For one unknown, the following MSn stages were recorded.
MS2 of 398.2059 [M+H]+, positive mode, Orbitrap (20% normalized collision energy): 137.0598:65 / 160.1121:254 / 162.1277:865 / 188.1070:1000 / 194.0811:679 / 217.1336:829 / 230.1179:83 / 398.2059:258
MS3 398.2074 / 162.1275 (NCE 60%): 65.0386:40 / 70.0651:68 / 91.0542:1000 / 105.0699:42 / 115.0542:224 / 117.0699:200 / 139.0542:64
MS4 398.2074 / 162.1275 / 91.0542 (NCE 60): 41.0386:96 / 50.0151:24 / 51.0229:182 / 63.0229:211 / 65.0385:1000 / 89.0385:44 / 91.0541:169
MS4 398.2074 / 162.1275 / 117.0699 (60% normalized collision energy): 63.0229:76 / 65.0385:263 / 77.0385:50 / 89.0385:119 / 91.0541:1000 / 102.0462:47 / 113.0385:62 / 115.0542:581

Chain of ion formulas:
C22H28N3O4+, minus C11H12N2O4 gives C11H16N+, minus C4H9N gives C7H7+
C22H28N3O4+, minus C11H12N2O4 gives C11H16N+, minus C2H7N gives C9H9+
Question: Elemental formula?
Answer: C22H27N3O4
Question: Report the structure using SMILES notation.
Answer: COc1cc(CNC(=O)N2CCCC2Cc2ccccc2)ccc1OCC(N)=O
